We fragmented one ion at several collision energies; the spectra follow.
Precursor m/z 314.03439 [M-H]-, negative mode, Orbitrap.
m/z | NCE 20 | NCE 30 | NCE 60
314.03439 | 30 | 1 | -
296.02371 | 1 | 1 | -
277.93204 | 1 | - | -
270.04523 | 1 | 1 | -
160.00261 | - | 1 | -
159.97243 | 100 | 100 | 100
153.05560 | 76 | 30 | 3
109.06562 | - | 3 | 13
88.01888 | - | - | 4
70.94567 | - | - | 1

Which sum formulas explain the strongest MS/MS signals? 159.97243 C6H4Cl2N-; 153.05560 C8H9O3-; 109.06562 C7H9O-. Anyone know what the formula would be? C14H15Cl2NO3. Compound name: (1R,2S)-VU0155041. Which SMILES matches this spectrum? O=C(O)C1CCCCC1C(=O)Nc1cc(Cl)cc(Cl)c1.
